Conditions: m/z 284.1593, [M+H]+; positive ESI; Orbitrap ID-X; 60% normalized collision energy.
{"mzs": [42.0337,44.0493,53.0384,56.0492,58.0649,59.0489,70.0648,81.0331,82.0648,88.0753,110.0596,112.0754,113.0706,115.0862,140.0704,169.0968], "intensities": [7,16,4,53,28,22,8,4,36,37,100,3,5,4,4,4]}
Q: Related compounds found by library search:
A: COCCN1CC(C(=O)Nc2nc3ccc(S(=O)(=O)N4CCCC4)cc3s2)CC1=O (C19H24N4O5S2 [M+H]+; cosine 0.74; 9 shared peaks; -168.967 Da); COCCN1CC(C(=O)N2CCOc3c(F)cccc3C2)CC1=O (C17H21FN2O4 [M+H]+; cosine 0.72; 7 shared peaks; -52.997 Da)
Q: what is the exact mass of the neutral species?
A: 283.1532
Q: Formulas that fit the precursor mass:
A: C14H22FN3S (+0.6 ppm), C8H22ClN7O2 (-1.2 ppm), C12H24F2NO2P (+2.7 ppm), C13H21N3O4 (-4.2 ppm), C11H20F3N3O2 (+4.5 ppm); 7 CHNOPSFCl formulas within 5 ppm
Q: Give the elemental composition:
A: C13H21N3O4
Q: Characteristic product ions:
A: 70.0648 = pyrrolinium (proline/pyrrolidine immonium)
Q: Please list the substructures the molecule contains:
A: amide, lactam, methoxy
Q: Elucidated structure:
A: COCCN1CC(C(=O)N2CCCNC(=O)C2)CC1=O
